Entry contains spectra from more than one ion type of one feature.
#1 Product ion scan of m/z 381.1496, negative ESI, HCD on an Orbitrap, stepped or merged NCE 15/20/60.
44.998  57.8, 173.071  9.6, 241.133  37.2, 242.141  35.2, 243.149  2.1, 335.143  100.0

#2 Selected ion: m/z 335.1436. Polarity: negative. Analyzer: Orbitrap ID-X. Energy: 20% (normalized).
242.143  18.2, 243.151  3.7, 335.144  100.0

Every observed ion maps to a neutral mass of 336.1514 from 381.1496 as [M+HCOO]-; 336.1509 from 335.1436 as [M-H]-.
1. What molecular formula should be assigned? C17H24N2O3S
2. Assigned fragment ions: from the [M+HCOO]- precursor, 335.143 C17H23N2O3S-; 241.133 C15H17N2O-
3. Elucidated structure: c1cc(NC(=O)C2CCCC2)cc2c1CCCN2S(=O)(=O)CC
4. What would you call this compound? N-[1-(ethanesulfonyl)-1,2,3,4-tetrahydroquinolin-7-yl]cyclopentanecarboxamide
